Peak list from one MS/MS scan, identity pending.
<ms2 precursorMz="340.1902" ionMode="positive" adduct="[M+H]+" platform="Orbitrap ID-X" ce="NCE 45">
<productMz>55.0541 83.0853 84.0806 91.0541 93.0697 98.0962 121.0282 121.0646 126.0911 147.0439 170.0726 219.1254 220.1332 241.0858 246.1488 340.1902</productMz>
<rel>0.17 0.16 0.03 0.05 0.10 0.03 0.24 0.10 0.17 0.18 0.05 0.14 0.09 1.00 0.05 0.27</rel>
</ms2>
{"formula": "C21H25NO3", "groups": "amide; benzene ring; piperidine", "smiles": "CC1CCN(C(=O)c2cccc(OCCOc3ccccc3)c2)CC1"}
